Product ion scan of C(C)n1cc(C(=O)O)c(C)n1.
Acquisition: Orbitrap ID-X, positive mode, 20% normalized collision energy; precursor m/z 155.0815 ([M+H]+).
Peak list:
# MAJOR
111.091 [C6H11N2+], 155.081 [C7H11N2O2+]
# MODERATE
83.060 [C4H7N2+], 127.050 [C5H7N2O2+]
# MINOR
109.039 [C5H5N2O+]
